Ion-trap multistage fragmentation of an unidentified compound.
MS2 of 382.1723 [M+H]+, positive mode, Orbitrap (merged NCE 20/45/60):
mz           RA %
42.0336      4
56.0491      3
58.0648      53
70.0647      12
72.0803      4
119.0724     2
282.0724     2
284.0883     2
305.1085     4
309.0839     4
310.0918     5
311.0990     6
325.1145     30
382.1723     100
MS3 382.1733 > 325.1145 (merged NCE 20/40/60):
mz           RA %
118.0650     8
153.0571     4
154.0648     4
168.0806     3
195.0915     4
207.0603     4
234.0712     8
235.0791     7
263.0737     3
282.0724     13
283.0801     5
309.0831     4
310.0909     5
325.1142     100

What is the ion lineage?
C22H22F2N3O+ -(C3H7N)-> C19H15F2N2O+
formula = C22H21F2N3O
class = Organoheterocyclic compounds > Diazinanes > Piperazines
smiles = c1nccc(-c2ccc(N3CCN(C)CC3)cc2)c1-c1cc(F)c(O)c(F)c1
